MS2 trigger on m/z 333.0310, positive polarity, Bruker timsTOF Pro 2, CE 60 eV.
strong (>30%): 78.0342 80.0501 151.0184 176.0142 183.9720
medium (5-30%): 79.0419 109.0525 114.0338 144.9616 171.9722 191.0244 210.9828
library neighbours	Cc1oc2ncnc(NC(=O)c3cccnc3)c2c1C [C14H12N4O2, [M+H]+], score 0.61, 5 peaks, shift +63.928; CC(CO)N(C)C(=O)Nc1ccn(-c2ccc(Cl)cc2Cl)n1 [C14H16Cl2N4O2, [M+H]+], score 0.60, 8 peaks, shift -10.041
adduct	[M+H]+
neutral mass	332.0232
formula	C15H10Cl2N4O
smiles	O=C(Nc1ccn(-c2ccc(Cl)cc2Cl)n1)c1cccnc1
